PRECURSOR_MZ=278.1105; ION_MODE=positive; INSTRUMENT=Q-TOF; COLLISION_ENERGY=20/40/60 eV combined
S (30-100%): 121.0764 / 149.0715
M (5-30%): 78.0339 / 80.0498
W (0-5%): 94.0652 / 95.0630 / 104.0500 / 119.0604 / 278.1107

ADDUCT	[M+H]+
NEUTRAL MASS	277.1027
CANDIDATE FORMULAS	C9H19N5OS2 (+0.4 ppm), C14H13F2N3O (+2.0 ppm), C8H15N5O6 (+3.6 ppm), C13H18ClF2NO (-4.6 ppm), C17H12FN3 (+6.1 ppm); 22 CHNOPSFCl formulas within 10 ppm
FORMULA	C14H13F2N3O
PRECURSOR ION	C14H14F2N3O+
FRAGMENTS	149.0715 C8H9N2O+, 121.0764 C7H9N2+, 78.0339 C5H4N+
SMILES	CN(CC(=O)Nc1cc(F)cc(F)c1)c1ccccn1
